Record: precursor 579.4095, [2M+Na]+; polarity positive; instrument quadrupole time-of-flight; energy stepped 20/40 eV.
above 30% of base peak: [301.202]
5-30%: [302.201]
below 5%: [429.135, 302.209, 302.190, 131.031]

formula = C15H26N4O
precursor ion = C30H52N8NaO2+
rdbe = 5
